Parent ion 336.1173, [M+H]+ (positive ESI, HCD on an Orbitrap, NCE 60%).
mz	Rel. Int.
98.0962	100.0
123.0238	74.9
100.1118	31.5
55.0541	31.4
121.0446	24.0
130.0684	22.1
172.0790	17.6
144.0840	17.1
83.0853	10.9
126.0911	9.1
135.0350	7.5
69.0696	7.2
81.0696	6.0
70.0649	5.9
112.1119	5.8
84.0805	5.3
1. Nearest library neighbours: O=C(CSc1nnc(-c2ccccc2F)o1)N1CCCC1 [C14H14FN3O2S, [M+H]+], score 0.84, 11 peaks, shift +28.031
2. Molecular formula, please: C16H18FN3O2S
3. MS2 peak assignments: 100.1118 C6H14N+; 98.0962 C6H12N+; 55.0541 C4H7+
4. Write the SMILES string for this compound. CC1CCCCN1C(=O)CSc1nnc(-c2ccc(F)cc2)o1
5. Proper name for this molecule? 2-{[5-(4-fluorophenyl)-1,3,4-oxadiazol-2-yl]sulfanyl}-1-(2-methylpiperidin-1-yl)ethan-1-one
